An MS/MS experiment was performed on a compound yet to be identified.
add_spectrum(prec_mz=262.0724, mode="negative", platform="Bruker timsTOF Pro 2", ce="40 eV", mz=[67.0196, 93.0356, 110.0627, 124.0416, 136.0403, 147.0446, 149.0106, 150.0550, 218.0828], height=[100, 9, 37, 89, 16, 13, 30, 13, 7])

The [M-H]- assignment implies a neutral mass of 262.0724 + 1.0073 = 263.0797 Da.
Candidate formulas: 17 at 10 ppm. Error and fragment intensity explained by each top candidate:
C13H13NO5 +1.2 ppm, 100%
C11H15F2NO2S +2.0 ppm, 100%
C10H14FNO6 -3.2 ppm, 96%
C8H14ClN5O3 +4.4 ppm, 90%
C11H10FN5O2 -8.3 ppm, 100%
Result: C13H13NO5 (+1.2 ppm, RDBE 8). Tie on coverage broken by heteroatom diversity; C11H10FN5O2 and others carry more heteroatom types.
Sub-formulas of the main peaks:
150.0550 C8H8NO2-, loss of C5H4O3
136.0403 C7H6NO2-, loss of C6H6O3
124.0416 C6H6NO2-, loss of C7H6O3
110.0627 C6H8NO-, loss of C7H4O4
67.0196 C4H3O-, loss of C9H9NO4
Top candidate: 5-{[1-(furan-2-yl)-N-methylformamido]methyl}-2-methylfuran-3-carboxylic acid, C13H13NO5, SMILES Cc1oc(CN(C)C(=O)c2ccco2)cc1C(=O)O
